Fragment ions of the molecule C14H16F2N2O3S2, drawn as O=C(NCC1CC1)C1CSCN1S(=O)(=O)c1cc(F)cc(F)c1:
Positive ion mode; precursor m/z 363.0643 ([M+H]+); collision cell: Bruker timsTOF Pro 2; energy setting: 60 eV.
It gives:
mz_array: [113.0204, 86.0061, 141.0264, 88.0218, 176.9821]
intensity_array: [100, 23, 10, 4, 2]
label: [null, "C3H4NS+", null, "C3H6NS+", "C6H3F2O2S+"]
CCS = 176.7
